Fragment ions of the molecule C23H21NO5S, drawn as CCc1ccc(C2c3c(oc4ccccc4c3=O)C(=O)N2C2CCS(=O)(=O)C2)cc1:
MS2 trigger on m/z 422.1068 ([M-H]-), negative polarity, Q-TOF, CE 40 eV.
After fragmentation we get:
[129.034, 4] <C9H5O-> / [145.030, 42] <C9H5O2-> / [232.113, 4] <C17H14N->
[260.106, 3] <C18H14NO-> / [276.103, 39] <C18H14NO2-> / [277.111, 2]
[304.098, 100] <C19H14NO3->
CCS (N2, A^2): 205.4
